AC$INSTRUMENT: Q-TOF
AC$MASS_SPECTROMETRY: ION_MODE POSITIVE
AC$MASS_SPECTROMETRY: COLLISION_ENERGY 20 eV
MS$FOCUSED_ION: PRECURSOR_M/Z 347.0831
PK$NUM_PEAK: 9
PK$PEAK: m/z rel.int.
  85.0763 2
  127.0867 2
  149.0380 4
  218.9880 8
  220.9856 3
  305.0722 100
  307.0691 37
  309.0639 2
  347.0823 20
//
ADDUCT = [M+H]+
FORMULA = C14H19ClN2O4S
GROUPS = amide, sulfonamide, benzene ring, piperazine, aryl chloride
SMILES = C1CN(S(=O)(=O)c2ccc(Cl)c(OCC)c2)CCN1C(C)=O
